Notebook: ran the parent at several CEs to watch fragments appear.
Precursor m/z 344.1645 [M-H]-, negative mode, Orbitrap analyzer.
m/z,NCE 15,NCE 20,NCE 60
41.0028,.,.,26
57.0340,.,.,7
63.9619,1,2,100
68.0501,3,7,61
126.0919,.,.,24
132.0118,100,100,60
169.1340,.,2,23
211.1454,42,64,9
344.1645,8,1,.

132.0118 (C4H6NO2S-) rules the low-energy spectrum, and 63.9619 (O2S-) rules the high-energy one.
Q: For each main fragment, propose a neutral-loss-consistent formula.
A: 211.1454 C11H19N2O2-; 169.1340 C9H17N2O-; 132.0118 C4H6NO2S-; 126.0919 C7H12NO-; 68.0501 C4H6N-; 63.9619 O2S-; 41.0028 C2HO-
Q: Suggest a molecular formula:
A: C15H27N3O4S
Q: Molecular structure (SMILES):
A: CC(C)N1C(=O)CN(C(=O)CC2(C)CCS(=O)(=O)N2)CC1(C)C
